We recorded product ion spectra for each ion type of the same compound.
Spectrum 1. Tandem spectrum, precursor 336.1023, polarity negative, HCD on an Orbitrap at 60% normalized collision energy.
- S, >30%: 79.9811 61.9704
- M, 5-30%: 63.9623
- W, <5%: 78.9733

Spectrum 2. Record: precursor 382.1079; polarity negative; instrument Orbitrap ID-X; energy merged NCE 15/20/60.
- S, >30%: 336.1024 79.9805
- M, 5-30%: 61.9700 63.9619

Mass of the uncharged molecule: 337.1096 from 336.1023 as [M-H]-, 337.1097 from 382.1079 as [M+HCOO]-.
Formula: C15H19N3O4S
Fragments: from the [M+HCOO]- precursor, 336.1024 C15H18N3O4S-, 79.9805 H2NO2S-, 63.9619 O2S-, 61.9700 NOS-
Smiles: c1(C(=O)NC2CC2)ccc(C(=O)N2CCC(S(N)(=O)=O)C2)cc1
